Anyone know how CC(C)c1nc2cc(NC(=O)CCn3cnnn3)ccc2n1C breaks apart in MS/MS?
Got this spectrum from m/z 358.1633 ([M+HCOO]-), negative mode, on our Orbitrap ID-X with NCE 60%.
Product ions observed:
- (69.0200) 100
- (173.0948) 53
- (41.0027) 31
- (44.9976) 28
- (188.1182) 19
- (42.0092) 2
